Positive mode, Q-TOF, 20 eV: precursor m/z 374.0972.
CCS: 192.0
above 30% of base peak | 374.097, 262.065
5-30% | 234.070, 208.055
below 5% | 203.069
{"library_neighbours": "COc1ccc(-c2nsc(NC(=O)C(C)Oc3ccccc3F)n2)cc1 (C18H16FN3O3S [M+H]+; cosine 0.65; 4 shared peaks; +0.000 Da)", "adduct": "[M+H]+", "neutral_mass": "373.0896", "candidate_formulas": "C18H16FN3O3S (+0.8 ppm), C10H20FN5O5S2 (+2.5 ppm), C14H20Cl2F3N3O (-9.7 ppm); 126 CHNOPSFCl formulas within 10 ppm", "formula": "C18H16FN3O3S", "groups": "amide, methoxy, benzene ring, aryl fluoride", "name": "2-(4-fluorophenoxy)-N-[3-(4-methoxyphenyl)-1,2,4-thiadiazol-5-yl]propanamide", "smiles": "COc1ccc(-c2nsc(NC(=O)C(C)Oc3ccc(F)cc3)n2)cc1"}
